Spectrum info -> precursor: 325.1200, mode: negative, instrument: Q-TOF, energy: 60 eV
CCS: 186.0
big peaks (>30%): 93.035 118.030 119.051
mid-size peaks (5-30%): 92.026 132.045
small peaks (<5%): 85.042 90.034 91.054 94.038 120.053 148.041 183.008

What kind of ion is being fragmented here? [M-H]-. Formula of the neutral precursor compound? C18H18N2O4. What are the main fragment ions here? 119.051 C8H7O-; 118.030 C7H4NO-; 93.035 C6H5O-. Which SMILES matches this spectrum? O=C(NCCNC(=O)c1ccc2c(c1)COC2)c1ccc(O)cc1.
